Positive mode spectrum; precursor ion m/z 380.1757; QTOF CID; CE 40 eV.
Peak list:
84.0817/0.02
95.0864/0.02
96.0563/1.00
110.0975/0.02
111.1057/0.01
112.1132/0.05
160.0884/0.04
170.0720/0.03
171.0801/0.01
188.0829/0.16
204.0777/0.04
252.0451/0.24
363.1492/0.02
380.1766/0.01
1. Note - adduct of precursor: [M+H]+
2. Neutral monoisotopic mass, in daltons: 379.1678
3. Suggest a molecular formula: C17H25N5O3S
4. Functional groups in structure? primary amine; sulfonamide; benzene ring; piperidine
5. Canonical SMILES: CC(N)C1CCCCN1S(=O)(=O)c1ccc(OCc2ncnn2C)cc1
6. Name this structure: 1-(1-{4-[(1-methyl-1H-1,2,4-triazol-5-yl)methoxy]benzenesulfonyl}piperidin-2-yl)ethan-1-amine
